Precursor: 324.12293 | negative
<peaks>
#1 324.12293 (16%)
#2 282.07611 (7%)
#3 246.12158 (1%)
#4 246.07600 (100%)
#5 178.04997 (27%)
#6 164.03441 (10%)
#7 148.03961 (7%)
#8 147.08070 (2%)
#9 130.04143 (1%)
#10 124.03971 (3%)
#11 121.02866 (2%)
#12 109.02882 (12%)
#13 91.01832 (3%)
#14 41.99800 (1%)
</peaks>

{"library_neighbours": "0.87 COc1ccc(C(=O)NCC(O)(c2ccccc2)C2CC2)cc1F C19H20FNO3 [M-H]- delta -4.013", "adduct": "[M-H]-", "neutral_mass": "325.1314", "formula": "C19H19NO4", "precursor_ion": "C19H18NO4-", "fragments": "282.07611 C16H12NO4-; 246.07600 C13H12NO4-; 178.04997 C9H8NO3-; 164.03441 C8H6NO3-; 148.03961 C8H6NO2-; 124.03971 C6H6NO2-; 109.02882 C6H5O2-", "smiles": "O=C(NCC(O)(c1ccccc1)C1CC1)c1ccc2c(c1)OCO2", "instrument": "Orbitrap ID-X", "collision_energy": "30% (normalized)"}
